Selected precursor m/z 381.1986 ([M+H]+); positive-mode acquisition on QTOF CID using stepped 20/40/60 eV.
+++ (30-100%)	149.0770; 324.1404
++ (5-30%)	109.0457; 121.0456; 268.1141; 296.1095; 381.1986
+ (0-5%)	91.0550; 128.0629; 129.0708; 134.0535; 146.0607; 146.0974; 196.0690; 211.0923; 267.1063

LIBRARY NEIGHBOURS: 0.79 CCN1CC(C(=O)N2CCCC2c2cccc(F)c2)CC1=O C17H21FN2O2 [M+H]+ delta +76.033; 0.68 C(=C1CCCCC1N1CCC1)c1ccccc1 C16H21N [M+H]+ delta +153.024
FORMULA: C23H25FN2O2
DIAGNOSTIC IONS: 109.0457 = fluorobenzyl
SMILES: O=C(NC1CC1)c1ccc(CN(C)C(=O)C2(c3cccc(F)c3)CCC2)cc1
